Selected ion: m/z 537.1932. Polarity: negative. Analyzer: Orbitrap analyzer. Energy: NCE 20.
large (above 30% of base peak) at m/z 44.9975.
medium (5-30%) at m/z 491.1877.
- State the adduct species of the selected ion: [M+HCOO]-
- Anyone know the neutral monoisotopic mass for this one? 492.1944
- Determine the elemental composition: C25H28N6O3S
- What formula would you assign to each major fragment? 491.1877 C25H27N6O3S-
- Into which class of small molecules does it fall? Organoheterocyclic compounds > Tetrahydroisoquinolines
- Candidate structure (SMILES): O=C(NC1CC1)C1CCCN(c2nc3ncn(CC(=O)N4CCc5ccccc5C4)c(=O)c3s2)C1
